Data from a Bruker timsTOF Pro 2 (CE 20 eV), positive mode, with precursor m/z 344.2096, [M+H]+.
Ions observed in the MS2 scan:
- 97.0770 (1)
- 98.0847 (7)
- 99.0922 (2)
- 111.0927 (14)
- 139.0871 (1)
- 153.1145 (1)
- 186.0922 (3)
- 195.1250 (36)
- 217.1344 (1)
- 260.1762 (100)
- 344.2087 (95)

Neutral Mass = 343.2008
Precursor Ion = C18H26N5O2+
Formula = C18H25N5O2
Groups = amide; tertiary amine; benzene ring; piperazine
Smiles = Cc1nc(CN2CCN(CC(=O)Nc3c(C)cccc3C)CC2)no1
